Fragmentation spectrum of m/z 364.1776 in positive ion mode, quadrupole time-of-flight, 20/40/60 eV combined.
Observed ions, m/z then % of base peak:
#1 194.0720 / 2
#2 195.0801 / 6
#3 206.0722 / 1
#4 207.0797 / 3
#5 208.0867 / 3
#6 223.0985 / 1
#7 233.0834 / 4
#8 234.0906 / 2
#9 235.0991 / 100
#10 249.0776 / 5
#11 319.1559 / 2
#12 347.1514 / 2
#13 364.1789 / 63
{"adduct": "[M+H]+", "neutral_mass": "363.1695", "formula": "C20H21N5O2", "rdbe": "13", "groups": "amide; aniline nitrogen; nitrile; benzene ring; pyridine; imidazole", "smiles": "Cc1cc(NCC2(C(N)=O)CCOCC2)n2c(nc3ccccc32)c1C#N"}
